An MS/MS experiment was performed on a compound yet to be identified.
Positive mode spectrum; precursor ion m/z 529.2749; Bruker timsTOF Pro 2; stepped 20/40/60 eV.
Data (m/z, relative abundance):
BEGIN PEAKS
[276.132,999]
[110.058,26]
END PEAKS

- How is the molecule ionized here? [2M+Na]+
- Neutral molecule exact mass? 253.1426
- What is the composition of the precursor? C24H38N6NaO6+
- Assign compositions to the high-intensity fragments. 276.132 C12H19N3NaO3+
- Predicted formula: C12H19N3O3
- Double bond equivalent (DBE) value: 5
- Predicted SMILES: CC(C)(C)c1cc(NC(=O)N2CCC(O)C2)no1
